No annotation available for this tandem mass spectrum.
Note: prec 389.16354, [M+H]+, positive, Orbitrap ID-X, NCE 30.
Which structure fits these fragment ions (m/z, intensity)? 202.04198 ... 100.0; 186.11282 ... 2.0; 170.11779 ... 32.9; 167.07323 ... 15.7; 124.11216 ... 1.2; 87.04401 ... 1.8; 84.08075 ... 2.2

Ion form [M+H]+; neutral M computed as 389.16354 - 1.0073 = 388.1563.
57 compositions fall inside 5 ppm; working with C21H25ClN2O3 (+2.3 ppm; RDBE 10).
Top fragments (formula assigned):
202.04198 C12H9ClN+, loss of C9H17NO3
170.11779 C9H16NO2+, loss of C12H10ClNO
167.07323 C12H9N+, loss of C9H17ClNO3
Here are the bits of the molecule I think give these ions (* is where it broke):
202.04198 *C(c1ccc(Cl)cc1)c1ccccn1
170.11779 *C1CCN(CCCC(=O)O)CC1
167.07323 *c1ccc(C(*)c2ccccn2)cc1
The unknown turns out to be Bepotastine; its formula is C21H25ClN2O3 and its SMILES is O=C(O)CCCN1CCC(OC(c2ccc(Cl)cc2)c2ccccn2)CC1.
Note: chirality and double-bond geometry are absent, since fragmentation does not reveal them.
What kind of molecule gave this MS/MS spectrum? Benzenoids > Benzene and substituted derivatives > Benzylethers
